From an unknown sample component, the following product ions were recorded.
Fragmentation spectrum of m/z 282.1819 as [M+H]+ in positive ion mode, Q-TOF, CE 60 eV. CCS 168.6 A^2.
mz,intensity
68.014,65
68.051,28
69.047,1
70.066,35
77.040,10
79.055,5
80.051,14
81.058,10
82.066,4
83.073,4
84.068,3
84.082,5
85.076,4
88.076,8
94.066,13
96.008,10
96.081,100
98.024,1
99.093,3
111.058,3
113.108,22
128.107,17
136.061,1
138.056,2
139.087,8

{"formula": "C14H23N3O3", "smiles": "COCCN1CCC(NC(=O)c2conc2C(C)C)C1"}
